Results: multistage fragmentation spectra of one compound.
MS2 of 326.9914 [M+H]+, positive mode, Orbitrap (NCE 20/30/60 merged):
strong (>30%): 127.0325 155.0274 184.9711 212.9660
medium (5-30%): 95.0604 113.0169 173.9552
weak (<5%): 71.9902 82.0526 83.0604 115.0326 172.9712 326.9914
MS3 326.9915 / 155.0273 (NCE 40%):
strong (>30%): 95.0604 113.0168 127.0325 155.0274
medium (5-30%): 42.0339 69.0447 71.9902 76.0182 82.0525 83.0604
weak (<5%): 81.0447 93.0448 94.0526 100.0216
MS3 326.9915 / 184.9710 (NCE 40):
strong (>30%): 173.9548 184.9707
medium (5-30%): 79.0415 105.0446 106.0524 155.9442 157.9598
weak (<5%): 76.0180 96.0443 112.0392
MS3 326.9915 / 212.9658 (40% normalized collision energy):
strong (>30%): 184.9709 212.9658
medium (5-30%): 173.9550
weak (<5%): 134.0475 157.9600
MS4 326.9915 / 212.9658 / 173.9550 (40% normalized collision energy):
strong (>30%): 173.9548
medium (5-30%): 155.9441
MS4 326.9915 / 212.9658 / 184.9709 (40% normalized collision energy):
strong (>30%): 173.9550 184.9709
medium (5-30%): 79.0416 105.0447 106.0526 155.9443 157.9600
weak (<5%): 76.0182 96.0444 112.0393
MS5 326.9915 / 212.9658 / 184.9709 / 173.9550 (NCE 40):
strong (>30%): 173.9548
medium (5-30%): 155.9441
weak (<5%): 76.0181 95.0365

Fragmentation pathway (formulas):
C11H12BrN4OS+, minus C5H5BrN2 gives C6H7N2OS+
C11H12BrN4OS+, minus C5H6N2OS gives C6H6BrN2+
C11H12BrN4OS+, minus C4H6N2S gives C7H6BrN2O+, minus C2HN gives C5H5BrNO+
C11H12BrN4OS+, minus C4H6N2S gives C7H6BrN2O+, minus CO gives C6H6BrN2+
Elemental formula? C11H11BrN4OS. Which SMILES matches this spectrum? Cn1ccnc1SCC(=O)Nc1ccc(Br)cn1.
